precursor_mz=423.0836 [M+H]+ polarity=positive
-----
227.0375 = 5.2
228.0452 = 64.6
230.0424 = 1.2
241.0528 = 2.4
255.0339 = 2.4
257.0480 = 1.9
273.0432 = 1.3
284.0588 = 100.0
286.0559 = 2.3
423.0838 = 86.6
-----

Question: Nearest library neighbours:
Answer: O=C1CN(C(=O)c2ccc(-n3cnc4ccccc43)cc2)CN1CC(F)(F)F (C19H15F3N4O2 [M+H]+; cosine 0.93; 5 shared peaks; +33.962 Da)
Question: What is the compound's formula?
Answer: C19H14ClF3N4O2
Question: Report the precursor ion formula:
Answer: C19H15ClF3N4O2+
Question: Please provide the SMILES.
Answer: O=C1CN(C(=O)c2ccc3ncn(-c4ccc(Cl)cc4)c3c2)CN1CC(F)(F)F
Question: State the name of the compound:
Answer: 1-[1-(4-chlorophenyl)-1H-1,3-benzodiazole-6-carbonyl]-3-(2,2,2-trifluoroethyl)imidazolidin-4-one
Question: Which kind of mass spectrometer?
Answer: Bruker timsTOF Pro 2
Question: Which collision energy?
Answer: stepped 20/40/60 eV
Question: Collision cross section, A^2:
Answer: 204.0
